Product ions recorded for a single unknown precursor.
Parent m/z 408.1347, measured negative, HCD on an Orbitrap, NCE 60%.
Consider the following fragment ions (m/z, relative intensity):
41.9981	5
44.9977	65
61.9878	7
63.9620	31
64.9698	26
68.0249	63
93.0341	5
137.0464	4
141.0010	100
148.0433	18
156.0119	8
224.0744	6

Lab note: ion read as [M+HCOO]-, so M = 408.1347 - 44.9982 = 363.1365 Da.
formula_candidates=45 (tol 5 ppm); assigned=C16H21N5O3S; error=0.0 ppm; rdbe=9
Fragments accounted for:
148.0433 C5H10NO2S-, loss of C12H12N4O3
141.0010 C6H5O2S-, loss of C11H17N5O3
68.0249 C2H2N3-, loss of C15H20N2O5S
64.9698 HO2S-, loss of C17H21N5O3
63.9620 O2S-, loss of C17H22N5O3
Observed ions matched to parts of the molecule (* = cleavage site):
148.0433 *S(=O)(=O)N1CCCCC1
141.0010 *c1ccccc1S(*)(=O)=O
68.0249 *n1cncn1
Our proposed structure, O=C(NCCn1cncn1)c1ccccc1S(=O)(=O)N1CCCCC1, matches the formula C16H21N5O3S.
